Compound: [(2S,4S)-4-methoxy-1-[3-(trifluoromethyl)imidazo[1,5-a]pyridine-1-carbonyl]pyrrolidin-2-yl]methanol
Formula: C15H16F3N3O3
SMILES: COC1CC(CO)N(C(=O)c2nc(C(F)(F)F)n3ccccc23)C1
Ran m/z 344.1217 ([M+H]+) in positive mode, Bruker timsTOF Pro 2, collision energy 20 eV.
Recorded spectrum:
82.066	6
114.092	79
158.082	3
187.049	6
213.028	87
286.081	2
294.085	4
312.095	3
326.112	66
344.122	100
CCS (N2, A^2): 173.3
